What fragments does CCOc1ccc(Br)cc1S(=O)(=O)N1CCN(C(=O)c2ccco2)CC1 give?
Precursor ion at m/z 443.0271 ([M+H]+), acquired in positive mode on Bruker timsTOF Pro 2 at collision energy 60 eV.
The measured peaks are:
68.0496[95] [C4H6N+] / 95.0133[1000] [C5H3O2+] / 111.9981[43] / 112.0402[37] [C5H6NO2+] / 137.0062[31] [C7H5OS+] / 138.0128[30] [C7H6OS+] / 142.9500[126] [C5H4Br+] / 190.9169[127] [C5H4BrOS+] / 218.9120[36] [C6H4BrO2S+]
CCS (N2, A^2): 190.7
